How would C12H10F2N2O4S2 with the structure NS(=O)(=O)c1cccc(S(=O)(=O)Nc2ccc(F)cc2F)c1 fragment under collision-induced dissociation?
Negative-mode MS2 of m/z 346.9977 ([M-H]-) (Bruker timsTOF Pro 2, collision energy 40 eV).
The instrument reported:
m/z	RelativeIntensity
346.997	7
283.037	3
267.017	6
203.056	3
199.067	3
183.048	2
157.000	3
155.005	100
128.032	13
91.043	3
78.974	6
